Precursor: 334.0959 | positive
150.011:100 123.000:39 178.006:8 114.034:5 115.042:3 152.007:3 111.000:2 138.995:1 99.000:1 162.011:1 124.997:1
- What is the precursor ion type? [M+H]+
- Computed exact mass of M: 333.0880
- Best-fit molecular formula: C16H16ClN3O3
- Which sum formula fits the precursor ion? C16H17ClN3O3+
- Give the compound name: (3S,4S)-1-[2-(2-chlorophenyl)-1,3-oxazole-4-carbonyl]-4-methylpyrrolidine-3-carboxamide
- Deduced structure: CC1CN(C(=O)c2coc(-c3ccccc3Cl)n2)CC1C(N)=O
- Instrument: Bruker timsTOF Pro 2
- Collision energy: 60 eV
- CCS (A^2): 175.5
